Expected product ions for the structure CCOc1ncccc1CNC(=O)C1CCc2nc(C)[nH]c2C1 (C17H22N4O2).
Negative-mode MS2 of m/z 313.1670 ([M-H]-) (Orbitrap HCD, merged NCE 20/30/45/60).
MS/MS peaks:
**large, >30%** 107.061 [C6H7N2-] / 178.098 [C9H12N3O-] / 285.135 [C15H17N4O2-] / 313.166 [C17H21N4O2-]
**medium, 5-30%** 206.129
